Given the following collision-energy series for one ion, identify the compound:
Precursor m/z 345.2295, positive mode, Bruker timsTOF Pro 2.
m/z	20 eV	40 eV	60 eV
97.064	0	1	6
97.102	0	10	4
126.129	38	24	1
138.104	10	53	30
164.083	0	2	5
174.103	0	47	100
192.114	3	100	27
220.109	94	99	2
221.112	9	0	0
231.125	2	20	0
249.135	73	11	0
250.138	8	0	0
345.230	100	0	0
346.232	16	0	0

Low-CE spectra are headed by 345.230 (C19H29N4O2+); high-CE spectra are headed by 174.103 (C10H12N3+).
adduct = [M+H]+
formula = C19H28N4O2
smiles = C1(N2CC(C(=O)Nc3[nH]nc(C4CC4)c3C)CC2=O)CCCCCC1
